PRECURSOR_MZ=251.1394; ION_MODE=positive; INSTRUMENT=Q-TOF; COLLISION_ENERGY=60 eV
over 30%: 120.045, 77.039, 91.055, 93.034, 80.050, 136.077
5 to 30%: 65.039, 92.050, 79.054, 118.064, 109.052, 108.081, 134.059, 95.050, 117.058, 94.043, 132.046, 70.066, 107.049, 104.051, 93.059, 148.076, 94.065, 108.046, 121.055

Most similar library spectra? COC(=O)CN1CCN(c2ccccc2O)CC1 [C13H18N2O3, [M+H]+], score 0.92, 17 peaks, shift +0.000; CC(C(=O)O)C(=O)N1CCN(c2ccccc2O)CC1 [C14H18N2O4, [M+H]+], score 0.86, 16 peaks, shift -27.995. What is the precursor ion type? [M+H]+. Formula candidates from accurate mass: C13H18N2O3 (+1.5 ppm), C8H19ClN6O (+4.9 ppm), C7H19N6O2P (+5.6 ppm), C12H23ClO3 (-5.8 ppm); 10 CHNOPSFCl formulas within 10 ppm. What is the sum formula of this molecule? C13H18N2O3. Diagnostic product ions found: 77.039 = phenyl. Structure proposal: COCC(=O)N1CCN(c2ccccc2O)CC1.
